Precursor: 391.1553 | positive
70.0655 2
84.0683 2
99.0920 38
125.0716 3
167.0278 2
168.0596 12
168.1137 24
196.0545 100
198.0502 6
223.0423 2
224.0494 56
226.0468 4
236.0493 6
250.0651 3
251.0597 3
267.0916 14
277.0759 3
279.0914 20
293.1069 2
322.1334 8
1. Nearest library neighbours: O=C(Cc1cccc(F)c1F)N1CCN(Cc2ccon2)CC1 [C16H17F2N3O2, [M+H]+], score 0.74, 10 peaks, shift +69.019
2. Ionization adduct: [M+H]+
3. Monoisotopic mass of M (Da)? 390.1474
4. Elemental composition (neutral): C17H22N6O3S
5. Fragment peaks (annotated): 279.0914 C12H15N4O2S+, 267.0916 C11H15N4O2S+, 196.0545 C8H10N3OS+, 168.1137 C8H14N3O+, 99.0920 C5H11N2+
6. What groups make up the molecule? amide; tertiary amine; urea; piperazine; thiazole
7. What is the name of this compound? 1-[4-(2-{4-[(1,2-oxazol-3-yl)methyl]piperazin-1-yl}-2-oxoethyl)-1,3-thiazol-2-yl]-1,3-diazinan-2-one
8. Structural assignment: O=C(Cc1csc(N2CCCNC2=O)n1)N1CCN(Cc2ccon2)CC1
9. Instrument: Bruker timsTOF Pro 2
10. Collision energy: 40 eV
11. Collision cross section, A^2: 195.1
